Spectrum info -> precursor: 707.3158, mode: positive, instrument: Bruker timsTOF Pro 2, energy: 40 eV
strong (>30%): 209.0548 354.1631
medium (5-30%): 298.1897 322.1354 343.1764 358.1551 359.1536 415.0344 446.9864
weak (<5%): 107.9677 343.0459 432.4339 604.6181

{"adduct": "[2M+H]+", "formula": "C17H21F2N3O3"}
